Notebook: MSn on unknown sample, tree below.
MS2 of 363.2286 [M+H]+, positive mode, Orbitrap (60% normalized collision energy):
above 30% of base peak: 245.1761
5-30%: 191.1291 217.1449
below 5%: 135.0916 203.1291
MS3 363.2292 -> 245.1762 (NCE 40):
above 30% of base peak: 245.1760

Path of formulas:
C21H27N6+ -(C7H6N2)-> C14H21N4+
Suggest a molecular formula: C21H26N6. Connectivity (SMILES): c1ccc2c(c1)ncn2CC1CCCN1c1cc(N2CCCCC2)ncn1. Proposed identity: 1-({1-[6-(piperidin-1-yl)pyrimidin-4-yl]pyrrolidin-2-yl}methyl)-1H-1,3-benzodiazole.
